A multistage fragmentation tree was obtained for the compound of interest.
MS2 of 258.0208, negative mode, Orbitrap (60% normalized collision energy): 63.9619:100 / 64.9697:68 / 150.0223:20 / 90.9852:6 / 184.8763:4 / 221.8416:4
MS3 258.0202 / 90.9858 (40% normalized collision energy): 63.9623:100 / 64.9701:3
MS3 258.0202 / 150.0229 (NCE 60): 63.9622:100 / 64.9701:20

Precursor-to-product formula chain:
C7H13ClNO5S-, minus C5H10ClNO3 gives C2H3O2S-
C7H13ClNO5S-, minus C3H5ClO2 gives C4H8NO3S-
Question: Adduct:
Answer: [M+Cl]-
Question: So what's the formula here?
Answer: C7H13NO5S
Question: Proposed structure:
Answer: O=C(O)CCS(=O)(=O)N1CCOCC1
